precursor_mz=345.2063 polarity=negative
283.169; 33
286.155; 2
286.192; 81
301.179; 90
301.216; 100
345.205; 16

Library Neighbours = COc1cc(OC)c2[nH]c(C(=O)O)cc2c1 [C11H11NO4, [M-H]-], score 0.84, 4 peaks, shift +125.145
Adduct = [M-H]-
Formula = C21H30O4
Precursor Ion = C21H29O4-
Class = Lipids and lipid-like molecules > Prenol lipids > Diterpenoids
Np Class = Terpenoids > Diterpenoids
Smiles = COc1c(C(C)C)cc2c(c1O)C1(C(=O)O)CCCC(C)(C)C1CC2
Name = 12-O-Methylcarnosic acid
Instrument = Orbitrap ID-X
Collision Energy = 30% (normalized)
